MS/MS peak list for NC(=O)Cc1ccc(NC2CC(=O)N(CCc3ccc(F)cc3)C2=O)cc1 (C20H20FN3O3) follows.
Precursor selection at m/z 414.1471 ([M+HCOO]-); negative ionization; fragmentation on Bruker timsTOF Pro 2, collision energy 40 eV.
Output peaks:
mz abundance Annotation
116.051 6
132.080 10 C9H10N-
149.072 100 C8H9N2O-
161.077 9
175.086 7 C10H11N2O-
188.056 6
233.083 4
283.124 17
283.133 8
368.146 11
